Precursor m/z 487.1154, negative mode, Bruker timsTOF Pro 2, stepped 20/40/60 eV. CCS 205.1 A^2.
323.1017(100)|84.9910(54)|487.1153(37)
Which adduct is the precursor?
[M+HCOO]-
Candidate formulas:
C20H21F3N2O4S (-0.5 ppm), C11H28Cl2N6O6S (+0.9 ppm), C16H25F2N2O6PS (+7.5 ppm); 309 CHNOPSFCl formulas within 10 ppm
Assigned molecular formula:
C20H21F3N2O4S
Proposed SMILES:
O=C(CCc1ccccc1OC(F)(F)F)N(Cc1cccnc1)C1CCS(=O)(=O)C1
